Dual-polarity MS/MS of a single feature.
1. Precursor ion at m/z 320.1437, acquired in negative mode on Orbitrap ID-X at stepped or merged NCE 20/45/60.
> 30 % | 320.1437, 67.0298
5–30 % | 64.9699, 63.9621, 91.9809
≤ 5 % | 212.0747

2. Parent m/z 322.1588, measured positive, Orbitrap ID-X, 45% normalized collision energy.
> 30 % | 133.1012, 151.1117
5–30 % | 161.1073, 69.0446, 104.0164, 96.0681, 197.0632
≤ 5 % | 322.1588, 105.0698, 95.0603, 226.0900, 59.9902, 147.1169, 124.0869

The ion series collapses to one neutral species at 321.1510 from 320.1437 as [M-H]-, 321.1515 from 322.1588 as [M+H]+.
{"formula": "C16H23N3O2S", "fragments": "from the [M+H]+ precursor, 197.0632 C10H13O2S+; 133.1012 C10H13+; 104.0164 C3H6NOS+; 96.0681 C5H8N2+; 69.0446 C3H5N2+", "smiles": "C(CCNS(=O)(=O)c1c(C)c(C)cc(C)c1C)n1ccnc1"}
